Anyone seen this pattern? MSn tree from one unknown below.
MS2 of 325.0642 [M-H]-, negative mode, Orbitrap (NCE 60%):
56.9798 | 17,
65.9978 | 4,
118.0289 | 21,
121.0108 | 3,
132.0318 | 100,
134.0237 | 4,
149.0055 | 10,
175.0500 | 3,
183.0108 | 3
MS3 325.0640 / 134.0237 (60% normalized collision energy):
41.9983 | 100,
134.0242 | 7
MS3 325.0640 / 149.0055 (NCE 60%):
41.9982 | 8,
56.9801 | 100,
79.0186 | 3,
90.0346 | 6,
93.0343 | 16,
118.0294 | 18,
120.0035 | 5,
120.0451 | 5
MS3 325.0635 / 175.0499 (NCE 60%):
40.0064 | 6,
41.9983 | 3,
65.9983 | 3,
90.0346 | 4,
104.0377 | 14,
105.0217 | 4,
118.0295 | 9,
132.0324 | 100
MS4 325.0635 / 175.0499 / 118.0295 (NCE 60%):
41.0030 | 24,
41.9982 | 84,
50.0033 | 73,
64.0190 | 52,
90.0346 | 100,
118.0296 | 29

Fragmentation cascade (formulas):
C17H13N2O3S-, minus C9H8N2O2 gives C8H5OS-
{"formula": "C17H14N2O3S", "smiles": "OC(CNc1nc2ccccc2o1)c1ccc(-c2ccco2)s1"}
